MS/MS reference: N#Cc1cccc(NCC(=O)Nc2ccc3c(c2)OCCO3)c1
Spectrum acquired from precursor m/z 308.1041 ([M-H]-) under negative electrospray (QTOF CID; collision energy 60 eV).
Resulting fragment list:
93.035, 3 | 94.030, 93 | 95.014, 16 | 102.035, 15 | 117.046, 8 | 120.045, 3 | 121.017, 24 | 122.025, 100 | 149.012, 13
Collision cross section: 180.2
